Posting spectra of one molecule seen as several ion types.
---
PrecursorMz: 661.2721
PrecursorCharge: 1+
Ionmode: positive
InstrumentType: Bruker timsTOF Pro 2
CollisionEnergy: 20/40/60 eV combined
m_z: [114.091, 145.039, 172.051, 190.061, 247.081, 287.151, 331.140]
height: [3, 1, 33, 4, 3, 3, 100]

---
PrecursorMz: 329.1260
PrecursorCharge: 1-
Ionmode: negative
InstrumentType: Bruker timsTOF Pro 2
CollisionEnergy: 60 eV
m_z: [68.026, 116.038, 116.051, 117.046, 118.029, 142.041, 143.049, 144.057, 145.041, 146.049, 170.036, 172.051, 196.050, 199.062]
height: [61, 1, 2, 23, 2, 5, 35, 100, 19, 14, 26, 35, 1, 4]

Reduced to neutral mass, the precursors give 330.1324 from 661.2721 as [2M+H]+; 330.1333 from 329.1260 as [M-H]-.
Question: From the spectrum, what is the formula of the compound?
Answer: C16H18N4O4
Question: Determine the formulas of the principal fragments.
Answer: from the [M-H]- precursor, 172.051 C9H6N3O-, 170.036 C9H4N3O-, 144.057 C8H6N3-, 142.041 C8H4N3-, 68.026 C2H2N3-
Question: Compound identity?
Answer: 2-[N-(oxan-4-yl)-1-[4-(1H-1,2,4-triazol-1-yl)phenyl]formamido]acetic acid
Question: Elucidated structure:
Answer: O=C(O)CN(C(=O)c1ccc(-n2cncn2)cc1)C1CCOCC1
